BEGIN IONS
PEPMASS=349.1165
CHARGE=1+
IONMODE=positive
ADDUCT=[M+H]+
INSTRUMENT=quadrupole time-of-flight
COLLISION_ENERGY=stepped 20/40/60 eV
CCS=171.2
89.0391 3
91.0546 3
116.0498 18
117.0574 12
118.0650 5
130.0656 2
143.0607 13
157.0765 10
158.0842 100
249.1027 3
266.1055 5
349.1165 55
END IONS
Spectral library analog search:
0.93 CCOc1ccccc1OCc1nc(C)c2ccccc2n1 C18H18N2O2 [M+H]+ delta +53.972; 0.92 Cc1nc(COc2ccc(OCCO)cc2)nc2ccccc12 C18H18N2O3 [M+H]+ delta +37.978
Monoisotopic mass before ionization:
348.1086
Formula:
C18H15F3N2O2
Fragment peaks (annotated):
158.0842 C10H10N2+, 157.0765 C10H9N2+, 143.0607 C9H7N2+
Which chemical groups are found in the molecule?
benzene ring; pyrimidine; trifluoromethyl
Tentative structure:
Cc1nc(COc2ccccc2OCC(F)(F)F)nc2ccccc12
